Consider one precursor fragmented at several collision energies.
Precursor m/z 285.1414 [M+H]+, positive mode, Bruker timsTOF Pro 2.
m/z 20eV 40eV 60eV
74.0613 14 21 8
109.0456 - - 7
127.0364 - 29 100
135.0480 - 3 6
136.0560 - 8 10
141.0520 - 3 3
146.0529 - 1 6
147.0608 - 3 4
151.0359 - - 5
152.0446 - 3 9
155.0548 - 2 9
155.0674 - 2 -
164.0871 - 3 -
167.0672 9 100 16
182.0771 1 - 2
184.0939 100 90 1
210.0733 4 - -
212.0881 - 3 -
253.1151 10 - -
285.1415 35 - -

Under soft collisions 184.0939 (C10H12F2N+) leads; under hard collisions 127.0364 (C7H5F2+) leads.
{"formula": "C14H18F2N2O2", "smiles": "Fc1cc(F)c2c(c1)C(C)N(C(=O)C(N)COC)CC2"}
